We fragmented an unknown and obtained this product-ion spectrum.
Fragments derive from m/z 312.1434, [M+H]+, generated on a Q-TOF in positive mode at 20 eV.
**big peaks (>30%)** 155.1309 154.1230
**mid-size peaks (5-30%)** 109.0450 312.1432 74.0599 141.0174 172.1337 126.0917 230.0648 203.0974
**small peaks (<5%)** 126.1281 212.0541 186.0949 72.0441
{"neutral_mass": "311.1355", "precursor_ion": "C16H23FNO2S+", "fragments": "155.1309 C9H17NO+, 154.1230 C9H16NO+, 109.0450 C7H6F+", "diagnostic_ions": "109.0450 = fluorobenzyl", "formula": "C16H22FNO2S", "rdbe": "6", "groups": "amide; benzene ring; aryl fluoride", "smiles": "CC(C(=O)NC1CCCCC1)S(=O)Cc1cccc(F)c1"}
